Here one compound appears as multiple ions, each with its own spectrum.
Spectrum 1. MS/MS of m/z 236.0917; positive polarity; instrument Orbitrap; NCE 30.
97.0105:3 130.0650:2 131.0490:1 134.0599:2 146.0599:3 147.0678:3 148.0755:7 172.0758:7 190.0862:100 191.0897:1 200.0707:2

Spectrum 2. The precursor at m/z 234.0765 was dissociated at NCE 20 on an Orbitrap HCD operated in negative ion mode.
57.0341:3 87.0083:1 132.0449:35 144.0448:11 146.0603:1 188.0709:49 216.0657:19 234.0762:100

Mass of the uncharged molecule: 235.0844 from 236.0917 as [M+H]+; 235.0838 from 234.0765 as [M-H]-.
Formula: C12H13NO4
Fragments: from the [M-H]- precursor, 216.0657 C12H10NO3-; 188.0709 C11H10NO2-; 144.0448 C9H6NO-; 132.0449 C8H6NO-; 57.0341 C3H5O-
Smiles: CC(O)(CN1Cc2ccccc2C1=O)C(=O)O
